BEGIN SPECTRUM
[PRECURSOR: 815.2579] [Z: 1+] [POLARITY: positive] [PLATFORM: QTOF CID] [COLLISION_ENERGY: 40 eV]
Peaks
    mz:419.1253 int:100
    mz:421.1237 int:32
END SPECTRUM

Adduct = [2M+Na]+
Neutral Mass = 396.1353
Formula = C21H21ClN4O2
Precursor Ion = C42H42Cl2N8NaO4+
